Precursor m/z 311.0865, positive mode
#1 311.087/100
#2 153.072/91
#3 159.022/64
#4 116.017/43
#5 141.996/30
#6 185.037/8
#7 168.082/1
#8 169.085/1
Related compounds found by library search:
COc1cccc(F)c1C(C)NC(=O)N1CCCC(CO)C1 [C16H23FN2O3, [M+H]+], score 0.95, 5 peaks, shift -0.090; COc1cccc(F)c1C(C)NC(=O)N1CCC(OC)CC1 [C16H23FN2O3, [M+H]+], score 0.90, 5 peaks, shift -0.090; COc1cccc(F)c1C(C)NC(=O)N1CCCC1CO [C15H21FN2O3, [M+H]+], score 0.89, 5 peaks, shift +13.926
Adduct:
[M+H]+
Which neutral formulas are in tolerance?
C14H15FN2O3S (+1.6 ppm), C11H13F3N2O5 (+5.1 ppm), C13H18Cl2F2N2 (-7.4 ppm); 64 CHNOPSFCl formulas within 10 ppm
Assigned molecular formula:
C14H15FN2O3S
Detected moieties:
amide, methoxy, benzene ring, aryl fluoride
Annotated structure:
COc1cc(C(=O)NC(C)c2c(F)cccc2OC)sn1
Which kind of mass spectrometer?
Bruker timsTOF Pro 2
Collision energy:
20 eV
CCS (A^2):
248.4
